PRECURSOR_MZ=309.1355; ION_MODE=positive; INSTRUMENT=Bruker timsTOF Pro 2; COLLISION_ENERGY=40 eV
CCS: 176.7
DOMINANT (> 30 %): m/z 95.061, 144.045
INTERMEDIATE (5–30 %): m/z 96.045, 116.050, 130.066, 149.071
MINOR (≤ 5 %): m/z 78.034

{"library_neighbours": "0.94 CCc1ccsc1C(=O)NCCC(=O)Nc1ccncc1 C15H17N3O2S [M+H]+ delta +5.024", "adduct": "[M+H]+", "neutral_mass": "308.1273", "candidate_formulas": "C15H21N2O3P (-2.5 ppm), C17H16N4O2 (+2.9 ppm), C13H21FO7 (+3.5 ppm), C9H20N6O4S (+5.0 ppm), C12H22FN2O4P (-6.2 ppm); 35 CHNOPSFCl formulas within 10 ppm", "formula": "C17H16N4O2", "fragments": "149.071 C8H9N2O+; 144.045 C9H6NO+; 116.050 C8H6N+; 95.061 C5H7N2+", "smiles": "O=C(CCNC(=O)c1cccc2cc[nH]c12)Nc1ccncc1"}
